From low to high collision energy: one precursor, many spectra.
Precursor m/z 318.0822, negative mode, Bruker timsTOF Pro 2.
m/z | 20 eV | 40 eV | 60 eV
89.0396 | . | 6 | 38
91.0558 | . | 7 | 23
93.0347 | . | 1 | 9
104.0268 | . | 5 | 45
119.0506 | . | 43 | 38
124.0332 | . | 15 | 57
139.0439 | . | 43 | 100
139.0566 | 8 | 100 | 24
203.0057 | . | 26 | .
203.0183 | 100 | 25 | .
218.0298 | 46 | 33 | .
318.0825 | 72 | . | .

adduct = [M-H]-
fragments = 218.0298 C8H9FNO3S-; 203.0183 C8H8FO3S-; 203.0057 C7H6FNO3S-; 139.0566 C8H8FO-; 124.0332 C7H5FO-; 119.0506 C8H7O-; 104.0268 C7H4O-; 91.0558 C7H7-
formula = C13H18FNO5S
smiles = COc1ccc(S(=O)(=O)NC(C(=O)O)C(C)C)c(C)c1F
